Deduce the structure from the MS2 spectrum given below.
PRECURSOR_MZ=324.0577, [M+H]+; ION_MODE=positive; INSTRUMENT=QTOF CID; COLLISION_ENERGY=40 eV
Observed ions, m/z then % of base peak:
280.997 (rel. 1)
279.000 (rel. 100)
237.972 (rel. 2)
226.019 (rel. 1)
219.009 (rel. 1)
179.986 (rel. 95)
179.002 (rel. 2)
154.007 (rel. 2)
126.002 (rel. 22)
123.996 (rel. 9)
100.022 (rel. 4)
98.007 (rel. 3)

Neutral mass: 323.0495. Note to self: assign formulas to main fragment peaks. 279.000 C12H8ClN2O2S+; 126.002 C5H4NOS+; 100.022 C4H6NS+. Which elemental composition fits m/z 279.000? C12H8ClN2O2S+. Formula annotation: C14H14ClN3O2S. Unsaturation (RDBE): 9. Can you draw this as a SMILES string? CCNC(=O)c1cc(Cl)ccc1NC(=O)c1scnc1C.
